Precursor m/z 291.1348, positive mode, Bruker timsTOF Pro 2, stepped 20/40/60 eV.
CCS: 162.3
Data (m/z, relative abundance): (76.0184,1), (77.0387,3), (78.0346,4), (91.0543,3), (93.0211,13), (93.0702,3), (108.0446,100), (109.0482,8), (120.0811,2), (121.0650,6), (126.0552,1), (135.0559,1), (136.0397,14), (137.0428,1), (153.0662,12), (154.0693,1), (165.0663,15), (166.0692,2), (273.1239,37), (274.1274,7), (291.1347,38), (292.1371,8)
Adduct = [M+H]+
Fragments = 273.1239 C15H17N2O3+, 165.0663 C8H9N2O2+, 153.0662 C7H9N2O2+, 136.0397 C7H6NO2+, 121.0650 C8H9O+, 108.0446 C6H6NO+, 93.0211 C5H3NO+, 78.0346 C5H4N+
Formula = C15H18N2O4
Smiles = COc1ccnc(C(=O)N2CCC3(CC2)CC3C(=O)O)c1
Name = 6-(4-methoxypyridine-2-carbonyl)-6-azaspiro[2.5]octane-1-carboxylic acid
